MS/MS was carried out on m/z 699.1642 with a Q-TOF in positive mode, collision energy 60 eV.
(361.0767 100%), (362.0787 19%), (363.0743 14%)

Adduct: [2M+Na]+
Neutral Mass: 338.0871
Formula: C14H18N4O2S2
